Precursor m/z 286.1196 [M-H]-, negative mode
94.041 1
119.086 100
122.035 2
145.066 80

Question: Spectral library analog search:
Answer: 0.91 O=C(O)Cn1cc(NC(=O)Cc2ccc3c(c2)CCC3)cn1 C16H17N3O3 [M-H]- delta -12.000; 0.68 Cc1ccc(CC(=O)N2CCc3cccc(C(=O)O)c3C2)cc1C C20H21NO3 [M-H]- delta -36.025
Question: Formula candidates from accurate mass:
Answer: C15H17N3O3 (-0.4 ppm), C12H21ClF3NO (+1.7 ppm), C8H23ClN5O2P (-3.2 ppm), C9H18N7O2P (+3.2 ppm), C15H20ClF2N (+5.7 ppm); 27 CHNOPSFCl formulas within 10 ppm
Question: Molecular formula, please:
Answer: C15H17N3O3
Question: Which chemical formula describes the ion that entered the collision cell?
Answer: C15H16N3O3-
Question: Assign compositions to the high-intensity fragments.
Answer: 145.066 C10H9O-; 119.086 C9H11-
Question: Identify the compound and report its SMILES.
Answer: Cc1cc(C)cc(CC(=O)Nc2cnn(CC(=O)O)c2)c1
Question: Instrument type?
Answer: Bruker timsTOF Pro 2
Question: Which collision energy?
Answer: 40 eV
Question: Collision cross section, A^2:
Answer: 169.2
